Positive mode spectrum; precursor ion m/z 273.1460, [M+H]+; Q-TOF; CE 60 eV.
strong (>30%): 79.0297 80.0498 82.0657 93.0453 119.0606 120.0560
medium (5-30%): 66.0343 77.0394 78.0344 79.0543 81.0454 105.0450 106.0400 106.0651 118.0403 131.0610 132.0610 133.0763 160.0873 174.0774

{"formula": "C13H16N6O", "smiles": "NC(=O)C1CCN(c2cncc(-n3cccn3)n2)CC1"}
